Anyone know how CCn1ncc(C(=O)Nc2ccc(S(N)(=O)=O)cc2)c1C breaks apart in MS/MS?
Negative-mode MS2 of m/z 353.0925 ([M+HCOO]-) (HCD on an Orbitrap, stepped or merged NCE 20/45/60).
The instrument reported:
data = [(77.9649,218),(78.9727,200),(81.0455,21),(92.0498,24),(109.0765,64),(133.0403,26),(171.0224,591),(176.0435,21),(197.0017,135),(275.0757,37),(307.0868,1000)]
